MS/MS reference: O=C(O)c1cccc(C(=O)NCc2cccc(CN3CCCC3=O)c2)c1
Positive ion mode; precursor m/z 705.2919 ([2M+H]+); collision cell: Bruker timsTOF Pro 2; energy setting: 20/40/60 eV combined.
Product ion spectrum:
**>30%** 188.1075 [C12H14NO+] / 335.1392 [C20H19N2O3+] / 353.1499 [C20H21N2O4+]
**5-30%** 105.0702 [C8H9+] / 149.0238 [C8H5O3+] / 186.0927 [C12H12NO+] / 252.1023 [C16H14NO2+] / 268.0968 [C16H14NO3+]
CCS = 256.0
